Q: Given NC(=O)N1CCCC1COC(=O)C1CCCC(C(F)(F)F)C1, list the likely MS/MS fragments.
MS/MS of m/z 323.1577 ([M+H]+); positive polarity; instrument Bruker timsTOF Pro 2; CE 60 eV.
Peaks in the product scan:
- above 30% of base peak: 84.081 [C5H10N+] 102.092 [C5H12NO+] 109.045 [C7H6F+] 111.061 [C7H8F+] 127.087 [C6H11N2O+]
- 5-30%: 65.020 [C2H3F2+] 67.055 [C5H7+] 82.065 [C5H8N+] 91.055 [C7H7+] 95.030 103.036 [C5H5F2+] 128.071 [C6H10NO2+] 131.067 [C7H9F2+]
- below 5%: 77.021 [C3H3F2+] 85.045 [C5H6F+]
CCS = 173.9
